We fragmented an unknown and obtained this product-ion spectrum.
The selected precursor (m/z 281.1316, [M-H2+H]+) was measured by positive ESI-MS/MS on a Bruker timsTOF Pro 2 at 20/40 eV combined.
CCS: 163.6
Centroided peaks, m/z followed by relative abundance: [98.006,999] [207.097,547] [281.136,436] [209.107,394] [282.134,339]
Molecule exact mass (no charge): 282.1402
Formula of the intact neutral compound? C14H22N2O2S
Double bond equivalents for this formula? 5
Present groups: ester; tertiary amine; pyrrolidine; thiazole
Identify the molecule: ethyl 3-(propan-2-yl)-1-[(1,3-thiazol-4-yl)methyl]pyrrolidine-3-carboxylate
Assigned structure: CCOC(=O)C1(C(C)C)CCN(Cc2cscn2)C1
